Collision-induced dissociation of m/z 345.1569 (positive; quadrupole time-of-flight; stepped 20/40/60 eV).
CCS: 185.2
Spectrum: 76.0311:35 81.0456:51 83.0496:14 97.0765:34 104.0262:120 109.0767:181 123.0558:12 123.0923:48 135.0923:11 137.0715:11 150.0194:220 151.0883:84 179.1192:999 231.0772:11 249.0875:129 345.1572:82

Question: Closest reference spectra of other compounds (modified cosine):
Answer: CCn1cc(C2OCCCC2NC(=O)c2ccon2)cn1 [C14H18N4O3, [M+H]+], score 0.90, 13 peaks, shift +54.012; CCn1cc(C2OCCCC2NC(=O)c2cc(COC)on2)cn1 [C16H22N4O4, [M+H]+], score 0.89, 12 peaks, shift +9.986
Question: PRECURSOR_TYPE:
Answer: [M+H]+
Question: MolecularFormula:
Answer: C17H20N4O4
Question: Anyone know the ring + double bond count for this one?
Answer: 10
Question: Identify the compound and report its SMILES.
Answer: CCn1cc(C2OCCCC2NC(=O)c2cccc([N+](=O)[O-])c2)cn1
